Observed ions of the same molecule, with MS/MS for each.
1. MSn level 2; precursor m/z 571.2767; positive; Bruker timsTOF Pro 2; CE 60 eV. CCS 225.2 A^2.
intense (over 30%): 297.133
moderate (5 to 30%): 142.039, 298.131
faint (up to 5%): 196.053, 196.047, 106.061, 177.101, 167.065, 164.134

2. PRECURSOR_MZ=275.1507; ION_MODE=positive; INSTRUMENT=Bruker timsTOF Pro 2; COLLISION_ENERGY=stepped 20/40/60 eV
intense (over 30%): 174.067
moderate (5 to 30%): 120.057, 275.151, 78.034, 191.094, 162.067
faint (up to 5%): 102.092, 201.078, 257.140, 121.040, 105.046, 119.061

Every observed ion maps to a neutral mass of 274.1437 from 571.2767 as [2M+Na]+; 274.1434 from 275.1507 as [M+H]+.
1. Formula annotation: C14H18N4O2
2. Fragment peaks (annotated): from the [M+H]+ precursor, 191.094 C9H11N4O+, 174.067 C9H8N3O+, 162.067 C8H8N3O+, 120.057 C6H6N3+, 78.034 C5H4N+
3. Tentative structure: c1cccnc1-c1noc(CCNC(=O)C(C)(C)C)n1
